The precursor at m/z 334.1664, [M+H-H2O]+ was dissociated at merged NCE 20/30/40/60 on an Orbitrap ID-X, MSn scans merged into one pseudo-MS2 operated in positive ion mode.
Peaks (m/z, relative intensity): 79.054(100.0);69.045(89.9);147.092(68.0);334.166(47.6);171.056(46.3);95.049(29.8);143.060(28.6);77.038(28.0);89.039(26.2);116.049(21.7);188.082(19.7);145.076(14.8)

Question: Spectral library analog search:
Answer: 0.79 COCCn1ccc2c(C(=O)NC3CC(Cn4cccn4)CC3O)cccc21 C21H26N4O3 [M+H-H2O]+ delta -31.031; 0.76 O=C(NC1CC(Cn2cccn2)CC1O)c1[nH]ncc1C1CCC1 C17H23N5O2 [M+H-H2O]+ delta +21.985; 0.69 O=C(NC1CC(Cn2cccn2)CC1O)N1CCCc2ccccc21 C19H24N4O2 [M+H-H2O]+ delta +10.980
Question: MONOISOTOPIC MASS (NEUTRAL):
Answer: 351.1695
Question: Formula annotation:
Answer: C19H21N5O2
Question: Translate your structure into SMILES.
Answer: O=C(NC1CC(Cn2cccn2)CC1O)c1cccc(-c2ccn[nH]2)c1
